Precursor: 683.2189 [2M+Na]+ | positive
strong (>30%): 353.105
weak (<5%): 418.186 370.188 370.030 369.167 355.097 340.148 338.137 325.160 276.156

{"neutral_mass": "330.1150", "formula": "C16H18N4O2S", "instrument": "Bruker timsTOF Pro 2", "collision_energy": "stepped 20/40/60 eV", "ccs": "260.3"}
